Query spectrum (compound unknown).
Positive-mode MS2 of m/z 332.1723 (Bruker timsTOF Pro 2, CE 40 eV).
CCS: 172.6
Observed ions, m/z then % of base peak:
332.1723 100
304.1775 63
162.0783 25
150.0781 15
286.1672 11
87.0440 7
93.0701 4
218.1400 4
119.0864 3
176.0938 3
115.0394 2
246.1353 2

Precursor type [M+H]+; M(neutral) = 332.1723 - 1.0073 = 331.1650 Da.
Formula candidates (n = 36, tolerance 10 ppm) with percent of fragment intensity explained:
C16H21N5O3 +1.8 ppm, 100%
C14H26N3O4P -3.2 ppm, 98%
C10H22N9O2P +4.9 ppm, 98%
C14H20F3N5O +9.1 ppm, 89%
C16H21N5O3 is favoured by the fragmentation data (+1.8 ppm; RDBE 9).
So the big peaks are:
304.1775 C15H22N5O2+, loss of carbon monoxide (CO)
286.1672 C15H20N5O+, loss of formic acid (or H2O + CO) (CH2O2)
218.1400 C11H16N5+, loss of C5H6O3
162.0783 C7H8N5+, loss of C9H14O3
150.0781 C6H8N5+, loss of C10H14O3
93.0701 C7H9+, loss of C9H13N5O3
87.0440 C4H7O2+, loss of C12H15N5O
Matched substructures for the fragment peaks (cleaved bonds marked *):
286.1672 *C1CCC(C2CCN(c3cc(C)nc4ncnn34)CC2)O1
218.1400 *C1CCN(c2cc(C)nc3ncnn23)CC1
150.0781 *N(*)c1cc(C)nc2ncnn12
87.0440 *CCC(*)C(=O)O
Taken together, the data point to Cc1cc(N2CCC(C3CCC(C(=O)O)O3)CC2)n2ncnc2n1 (C16H21N5O3).
